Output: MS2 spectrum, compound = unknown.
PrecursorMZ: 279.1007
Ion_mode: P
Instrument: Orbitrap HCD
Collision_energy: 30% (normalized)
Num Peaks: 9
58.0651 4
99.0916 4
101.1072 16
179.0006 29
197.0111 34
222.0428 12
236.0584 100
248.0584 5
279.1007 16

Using [M+H]+, the arithmetic 279.1007 - 1.0073 gives 278.0934 Da for M.
Taking C13H15ClN4O from the 18 candidates at 5 ppm (-0.1 ppm error, RDBE 8).
Explaining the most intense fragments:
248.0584 C12H11ClN3O+, loss of methylamine (CH5N)
236.0584 C11H11ClN3O+, loss of C2H5N
222.0428 C10H9ClN3O+, loss of C3H7N
179.0006 C8H4ClN2O+, loss of C5H12N2
101.1072 C5H13N2+, loss of C8H3ClN2O
99.0916 C5H11N2+, loss of C8H5ClN2O
58.0651 C3H8N+, loss of C10H8ClN3O
For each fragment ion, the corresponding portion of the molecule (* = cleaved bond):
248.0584 *CCN(CC*)C(=O)c1n[nH]c2ccc(Cl)cc12
179.0006 *C(=O)c1n[nH]c2ccc(Cl)cc12
101.1072 *N1CCN(C)CC1
99.0916 *N1CCN(C)CC1
Assigned: 5-chloro-3-(4-methylpiperazine-1-carbonyl)-1H-indazole / C13H15ClN4O / CN1CCN(C(=O)c2n[nH]c3ccc(Cl)cc23)CC1
